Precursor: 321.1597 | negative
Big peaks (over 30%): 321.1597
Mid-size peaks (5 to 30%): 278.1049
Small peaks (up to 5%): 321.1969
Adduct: [M-H]-
Candidate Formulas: C14H27ClN2O4 (+3.2 ppm), C20H22N2O2 (-3.6 ppm), C18H21F3N2 (+4.0 ppm), C12H24ClFN6O (-4.5 ppm); 15 CHNOPSFCl formulas within 5 ppm
Formula: C20H22N2O2
Smiles: CC(C)c1ccc(-c2nc(=O)n(C(C)C)c3ccc(O)cc23)cc1
Instrument: Orbitrap ID-X
Collision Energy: NCE 20
